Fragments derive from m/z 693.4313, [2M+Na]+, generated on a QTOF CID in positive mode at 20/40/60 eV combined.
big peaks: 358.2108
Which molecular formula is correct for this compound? C18H29N3O3
Can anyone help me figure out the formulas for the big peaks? 358.2108 C18H29N3NaO3+
